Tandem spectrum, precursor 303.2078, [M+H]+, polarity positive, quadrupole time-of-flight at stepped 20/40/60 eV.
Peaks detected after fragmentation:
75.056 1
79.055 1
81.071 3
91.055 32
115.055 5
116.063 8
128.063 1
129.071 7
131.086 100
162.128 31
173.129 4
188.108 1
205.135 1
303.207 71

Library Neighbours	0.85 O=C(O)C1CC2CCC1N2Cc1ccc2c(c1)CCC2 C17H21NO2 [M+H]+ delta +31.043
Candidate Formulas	C18H26N2O2 (+3.6 ppm), C8H24F2N8O2 (+4.9 ppm), C11H23FN8O (+8.7 ppm); 13 CHNOPSFCl formulas within 10 ppm
Formula	C18H26N2O2
Fragments	162.128 C11H16N+; 131.086 C10H11+; 129.071 C10H9+; 116.063 C9H8+; 91.055 C7H7+
Diagnostic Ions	91.055 = benzyl/tropylium
Smiles	CN(C(=O)NC1CCC(O)CC1)C1CCc2ccccc2C1
